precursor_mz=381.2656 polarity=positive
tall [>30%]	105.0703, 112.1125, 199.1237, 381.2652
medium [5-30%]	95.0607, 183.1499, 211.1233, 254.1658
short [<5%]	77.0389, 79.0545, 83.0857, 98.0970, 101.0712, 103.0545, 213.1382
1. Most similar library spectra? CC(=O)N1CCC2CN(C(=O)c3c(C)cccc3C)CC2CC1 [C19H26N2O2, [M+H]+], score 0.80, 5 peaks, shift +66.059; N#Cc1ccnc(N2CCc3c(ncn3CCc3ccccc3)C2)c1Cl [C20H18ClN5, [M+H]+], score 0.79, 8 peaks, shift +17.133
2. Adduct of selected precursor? [M+H]+
3. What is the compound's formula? C23H32N4O
4. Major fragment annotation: 199.1237 C13H15N2+; 112.1125 C7H14N+; 105.0703 C8H9+
5. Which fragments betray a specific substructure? 77.0389 = phenyl
6. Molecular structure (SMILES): CC(C(=O)NC1CCCCC1)N1CCc2c(ncn2CCc2ccccc2)C1
7. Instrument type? Bruker timsTOF Pro 2
8. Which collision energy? stepped 20/40/60 eV
9. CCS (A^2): 196.3
